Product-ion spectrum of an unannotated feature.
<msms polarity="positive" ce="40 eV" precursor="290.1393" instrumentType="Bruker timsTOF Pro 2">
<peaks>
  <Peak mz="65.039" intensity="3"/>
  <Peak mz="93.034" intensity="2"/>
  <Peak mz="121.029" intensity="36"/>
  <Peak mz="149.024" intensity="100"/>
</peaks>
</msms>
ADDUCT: [M+H]+
NEUTRAL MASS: 289.1314
PRECURSOR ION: C16H20NO4+
FRAGMENTS: 149.024 C8H5O3+; 121.029 C7H5O2+
FORMULA: C16H19NO4
SMILES: O=C(O)c1cccc(C(=O)N(CC2CCOC2)C2CC2)c1
